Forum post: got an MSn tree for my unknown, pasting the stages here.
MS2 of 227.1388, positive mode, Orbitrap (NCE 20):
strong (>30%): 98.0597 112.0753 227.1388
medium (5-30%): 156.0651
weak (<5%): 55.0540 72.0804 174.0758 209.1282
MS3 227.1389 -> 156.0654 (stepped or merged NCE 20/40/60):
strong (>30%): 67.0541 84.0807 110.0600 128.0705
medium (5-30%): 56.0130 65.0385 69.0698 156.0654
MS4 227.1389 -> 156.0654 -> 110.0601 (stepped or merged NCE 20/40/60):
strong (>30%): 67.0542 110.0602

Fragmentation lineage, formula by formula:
C11H19N2O3+ -(C4H9N)-> C7H10NO3+ -(CH2O2)-> C6H8NO+
State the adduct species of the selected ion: [M+H]+. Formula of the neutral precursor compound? C11H18N2O3. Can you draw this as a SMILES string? O=C(O)C1CCN(C(=O)N2CCCC2)CC1.
